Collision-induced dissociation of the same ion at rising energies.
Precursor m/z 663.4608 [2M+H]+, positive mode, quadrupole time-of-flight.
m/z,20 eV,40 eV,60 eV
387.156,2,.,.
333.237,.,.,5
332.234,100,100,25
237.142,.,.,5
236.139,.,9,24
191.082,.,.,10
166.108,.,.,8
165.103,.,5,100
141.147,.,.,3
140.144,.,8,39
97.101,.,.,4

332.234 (C19H30N3O2+) is most intense at low collision energy but is overtaken by 165.103 (C9H13N2O+) at high collision energy.
Which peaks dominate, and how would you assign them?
332.234 C19H30N3O2+, 236.139 C12H18N3O2+, 165.103 C9H13N2O+, 140.144 C9H18N+
Which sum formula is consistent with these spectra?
C19H29N3O2
Structure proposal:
CCNC(=O)c1cccc(NC(=O)CN(C)C2CCC(C)CC2)c1
